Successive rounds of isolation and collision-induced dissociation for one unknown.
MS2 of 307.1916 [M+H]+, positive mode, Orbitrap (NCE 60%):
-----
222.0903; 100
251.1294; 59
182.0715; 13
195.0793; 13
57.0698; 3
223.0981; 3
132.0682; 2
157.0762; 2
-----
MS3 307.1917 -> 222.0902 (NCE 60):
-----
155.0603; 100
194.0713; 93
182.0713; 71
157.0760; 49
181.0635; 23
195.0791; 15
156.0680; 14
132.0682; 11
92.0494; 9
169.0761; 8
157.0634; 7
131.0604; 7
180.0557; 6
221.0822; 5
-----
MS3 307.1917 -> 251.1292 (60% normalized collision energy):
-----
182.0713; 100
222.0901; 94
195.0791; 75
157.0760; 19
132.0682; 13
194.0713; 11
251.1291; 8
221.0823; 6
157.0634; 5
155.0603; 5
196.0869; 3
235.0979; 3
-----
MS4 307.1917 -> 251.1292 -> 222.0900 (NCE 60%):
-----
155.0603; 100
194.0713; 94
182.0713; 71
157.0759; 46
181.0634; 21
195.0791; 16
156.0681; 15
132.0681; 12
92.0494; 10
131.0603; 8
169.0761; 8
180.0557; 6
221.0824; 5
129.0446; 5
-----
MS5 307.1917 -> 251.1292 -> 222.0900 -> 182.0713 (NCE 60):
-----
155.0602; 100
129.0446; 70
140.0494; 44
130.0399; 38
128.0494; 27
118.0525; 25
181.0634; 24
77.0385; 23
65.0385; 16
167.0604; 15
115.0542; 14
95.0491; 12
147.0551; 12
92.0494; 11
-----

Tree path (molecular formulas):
C19H23N4+ -(C6H13)-> C13H10N4+
C19H23N4+ -(C4H8)-> C15H15N4+ -(C2H5)-> C13H10N4+ -(C2H2N)-> C11H8N3+
1. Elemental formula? C19H22N4
2. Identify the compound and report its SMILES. CCCc1cc(NC(C)CC)n2c(nc3ccccc32)c1C#N
